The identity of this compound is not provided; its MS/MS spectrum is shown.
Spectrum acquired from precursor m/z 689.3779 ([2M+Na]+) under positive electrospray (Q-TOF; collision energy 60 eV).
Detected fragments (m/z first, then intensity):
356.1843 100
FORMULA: C19H27NO4
SMILES: COc1cc(CNC(=O)C2CCCCO2)ccc1OC1CCCC1
NAME: N-{[4-(cyclopentyloxy)-3-methoxyphenyl]methyl}oxane-2-carboxamide
